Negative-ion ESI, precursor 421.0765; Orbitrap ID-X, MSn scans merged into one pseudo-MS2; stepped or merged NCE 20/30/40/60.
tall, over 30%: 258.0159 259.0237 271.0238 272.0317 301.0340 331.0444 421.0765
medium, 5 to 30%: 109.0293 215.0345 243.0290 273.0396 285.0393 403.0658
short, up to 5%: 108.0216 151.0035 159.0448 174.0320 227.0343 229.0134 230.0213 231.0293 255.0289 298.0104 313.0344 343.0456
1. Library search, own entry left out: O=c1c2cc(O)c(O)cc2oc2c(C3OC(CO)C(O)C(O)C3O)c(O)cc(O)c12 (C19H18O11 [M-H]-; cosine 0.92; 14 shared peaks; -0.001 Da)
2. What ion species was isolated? [M-H]-
3. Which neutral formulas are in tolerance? C13H14ClF3N8O3 (+2.0 ppm), C12H23FN2O9S2 (+2.1 ppm), C19H18O11 (-2.7 ppm), C11H20ClFN4O10 (-3.4 ppm), C11H18F4N6O3S2 (+4.7 ppm); 139 CHNOPSFCl formulas within 5 ppm
4. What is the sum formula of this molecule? C19H18O11
5. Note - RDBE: 11
6. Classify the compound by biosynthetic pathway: Shikimates and Phenylpropanoids; Xanthones
7. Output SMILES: O=c1c2cc(O)c(O)cc2oc2cc(O)c(C3OC(CO)C(O)C(O)C3O)c(O)c12
8. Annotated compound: Mangiferin
9. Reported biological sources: Mangifera indica, Salacia reticulata, Hypericum sampsonii, Hypericum perforatum, among others
